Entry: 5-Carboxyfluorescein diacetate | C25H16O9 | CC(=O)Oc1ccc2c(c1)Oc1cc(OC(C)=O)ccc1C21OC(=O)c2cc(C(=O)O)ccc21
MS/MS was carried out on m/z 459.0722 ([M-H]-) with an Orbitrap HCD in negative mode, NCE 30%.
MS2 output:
over 30%: [371.0905]
5 to 30%: [285.0547; 328.0725; 373.0699]
up to 5%: [329.0803; 370.0830]
